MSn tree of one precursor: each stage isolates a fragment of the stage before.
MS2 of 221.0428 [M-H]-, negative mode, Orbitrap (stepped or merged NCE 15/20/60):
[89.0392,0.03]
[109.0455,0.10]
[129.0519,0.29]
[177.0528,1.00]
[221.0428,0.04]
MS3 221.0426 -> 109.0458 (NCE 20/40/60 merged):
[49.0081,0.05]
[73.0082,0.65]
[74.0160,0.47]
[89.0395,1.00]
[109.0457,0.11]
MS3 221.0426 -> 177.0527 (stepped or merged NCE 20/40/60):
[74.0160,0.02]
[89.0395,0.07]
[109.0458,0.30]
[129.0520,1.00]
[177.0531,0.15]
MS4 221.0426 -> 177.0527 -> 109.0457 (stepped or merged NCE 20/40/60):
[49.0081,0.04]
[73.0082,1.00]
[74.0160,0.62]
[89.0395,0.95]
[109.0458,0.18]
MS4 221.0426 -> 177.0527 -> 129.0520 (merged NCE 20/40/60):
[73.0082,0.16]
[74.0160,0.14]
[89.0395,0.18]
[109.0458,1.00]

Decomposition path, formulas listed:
C9H8F3O3- -(CO2)-> C8H8F3O- -(CHFO)-> C7H7F2-
- Anyone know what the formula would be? C9H9F3O3
- Give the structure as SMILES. FC(F)(F)c1coc(C(C)C)c1C(=O)O
